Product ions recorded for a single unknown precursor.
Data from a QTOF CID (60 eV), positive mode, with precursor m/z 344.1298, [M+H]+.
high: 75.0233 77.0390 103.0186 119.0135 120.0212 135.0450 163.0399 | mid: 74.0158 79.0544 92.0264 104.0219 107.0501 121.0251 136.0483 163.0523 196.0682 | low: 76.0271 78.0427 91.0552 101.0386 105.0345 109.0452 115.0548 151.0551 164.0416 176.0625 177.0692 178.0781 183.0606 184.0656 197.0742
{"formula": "C19H18FNO4", "smiles": "COC(=O)c1ccc(C(=O)N2CCOC(c3ccccc3F)C2)cc1", "name": "methyl 4-[2-(2-fluorophenyl)morpholine-4-carbonyl]benzoate"}
